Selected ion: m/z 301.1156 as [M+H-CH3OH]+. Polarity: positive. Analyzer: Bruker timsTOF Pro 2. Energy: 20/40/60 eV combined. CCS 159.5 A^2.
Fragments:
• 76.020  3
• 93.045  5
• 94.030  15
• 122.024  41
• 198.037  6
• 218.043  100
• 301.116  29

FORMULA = C15H19F3N2O3
SMILES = COC1(CNC(=O)c2cccnc2OC(C)C(F)(F)F)CCC1
